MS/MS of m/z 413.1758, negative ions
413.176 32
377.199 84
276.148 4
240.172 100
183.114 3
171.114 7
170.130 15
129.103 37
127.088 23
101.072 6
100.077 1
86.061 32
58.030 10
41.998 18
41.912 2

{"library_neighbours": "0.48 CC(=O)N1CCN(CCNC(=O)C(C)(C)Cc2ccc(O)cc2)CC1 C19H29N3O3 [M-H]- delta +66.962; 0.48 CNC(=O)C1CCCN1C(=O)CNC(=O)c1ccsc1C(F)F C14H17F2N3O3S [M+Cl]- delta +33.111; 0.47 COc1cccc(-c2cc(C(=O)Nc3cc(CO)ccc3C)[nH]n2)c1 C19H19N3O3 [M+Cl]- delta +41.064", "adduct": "[M+Cl]-", "formula": "C19H27FN4O3", "fragments": "377.199 C19H26FN4O3-; 240.172 C12H22N3O2-; 129.103 C6H13N2O-", "smiles": "CC(C)C(=O)NCCNC(=O)C1CCCN(C(=O)Nc2ccccc2F)C1", "instrument": "Orbitrap ID-X, MSn scans merged into one pseudo-MS2", "collision_energy": "merged NCE 15/20/40/60"}
